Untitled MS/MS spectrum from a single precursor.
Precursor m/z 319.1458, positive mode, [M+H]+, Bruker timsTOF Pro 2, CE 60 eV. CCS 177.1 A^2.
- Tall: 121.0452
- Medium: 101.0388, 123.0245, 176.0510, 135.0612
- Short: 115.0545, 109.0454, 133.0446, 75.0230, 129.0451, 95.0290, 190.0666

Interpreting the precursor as [M+H]+ gives M = 319.1458 - 1.0073, i.e. 318.1385 Da.
A 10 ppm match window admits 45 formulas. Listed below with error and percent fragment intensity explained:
C10H19FN8OS -0.4 ppm, 94%
C17H19FN2O3 +1.7 ppm, 99%
C11H20FN6O2P +5.0 ppm, 99%
C15H16F2N6 -6.1 ppm, 87%
C10H16F2N8O2 +6.6 ppm, 94%
Equal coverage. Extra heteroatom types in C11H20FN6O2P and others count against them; C17H19FN2O3 stands (+1.7 ppm, RDBE 9).
Assign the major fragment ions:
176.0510 C10H7FNO+, loss of C7H13NO2
109.0454 C7H6F+, loss of C10H14N2O3; fluorobenzyl
Spectrum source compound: O=C(CCc1ncc(-c2ccccc2F)o1)NCC1CCOC1, C17H19FN2O3.
